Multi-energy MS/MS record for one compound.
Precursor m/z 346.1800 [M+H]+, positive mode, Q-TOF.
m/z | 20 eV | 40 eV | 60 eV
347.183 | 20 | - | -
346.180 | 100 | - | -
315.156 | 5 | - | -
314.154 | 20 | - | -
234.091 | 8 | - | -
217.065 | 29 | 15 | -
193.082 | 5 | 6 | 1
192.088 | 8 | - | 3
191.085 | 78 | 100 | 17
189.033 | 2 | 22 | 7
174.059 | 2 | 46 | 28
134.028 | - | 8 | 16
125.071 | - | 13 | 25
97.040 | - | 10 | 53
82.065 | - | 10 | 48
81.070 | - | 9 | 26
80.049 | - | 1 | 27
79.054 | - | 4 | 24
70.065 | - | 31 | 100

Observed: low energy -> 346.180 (C15H28N3O4S+) base peak; high energy -> 70.065 (C4H8N+) base peak.
{"fragments": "314.154 C14H24N3O3S+, 217.065 C8H13N2O3S+, 191.085 C7H15N2O2S+, 174.059 C7H12NO2S+, 134.028 C4H8NO2S+, 125.071 C6H9N2O+, 97.040 C4H5N2O+, 82.065 C5H8N+", "formula": "C15H27N3O4S", "smiles": "COCC1(CNC(=O)N2CCC(N3CCCS3(=O)=O)C2)CCC1"}
